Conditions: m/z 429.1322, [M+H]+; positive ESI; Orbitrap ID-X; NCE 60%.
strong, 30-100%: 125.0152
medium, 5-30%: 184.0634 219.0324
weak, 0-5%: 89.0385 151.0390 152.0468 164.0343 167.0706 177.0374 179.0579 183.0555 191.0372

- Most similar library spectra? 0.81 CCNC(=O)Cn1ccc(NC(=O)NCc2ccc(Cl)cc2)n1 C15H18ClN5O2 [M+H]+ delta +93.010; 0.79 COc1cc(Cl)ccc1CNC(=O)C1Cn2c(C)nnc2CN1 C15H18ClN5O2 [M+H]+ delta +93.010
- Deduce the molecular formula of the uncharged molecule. C21H21ClN4O4
- How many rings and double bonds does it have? 13
- Best-matching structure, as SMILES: COc1ccc(C=NNC(=O)c2ccn(Cc3ccc(Cl)cc3)n2)c(OC)c1OC
